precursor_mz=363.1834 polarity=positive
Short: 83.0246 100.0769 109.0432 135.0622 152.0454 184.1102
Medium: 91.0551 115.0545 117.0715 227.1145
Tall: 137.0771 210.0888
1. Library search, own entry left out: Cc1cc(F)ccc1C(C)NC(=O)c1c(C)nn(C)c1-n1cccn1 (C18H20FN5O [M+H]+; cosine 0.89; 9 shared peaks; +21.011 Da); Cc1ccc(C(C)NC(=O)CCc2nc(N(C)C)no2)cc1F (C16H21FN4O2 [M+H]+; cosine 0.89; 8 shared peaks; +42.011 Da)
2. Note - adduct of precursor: [M+H]+
3. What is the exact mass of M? 362.1754
4. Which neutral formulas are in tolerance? C18H23FN4O3 (+1.9 ppm), C18H31FO2S2 (+3.2 ppm), C18H32ClO3P (-4.5 ppm), C13H29F2N2O5P (-5.8 ppm); 64 CHNOPSFCl formulas within 10 ppm
5. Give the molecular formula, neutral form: C18H23FN4O3
6. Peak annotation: 227.1145 C9H15N4O3+; 210.0888 C9H12N3O3+; 152.0454 C6H6N3O2+; 137.0771 C9H10F+; 115.0545 C9H7+
7. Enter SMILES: Cc1noc(C2CN(C(=O)NC(C)c3ccc(F)c(C)c3)CC(C)O2)n1
8. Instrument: Bruker timsTOF Pro 2
9. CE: stepped 20/40/60 eV
10. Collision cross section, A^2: 189.3
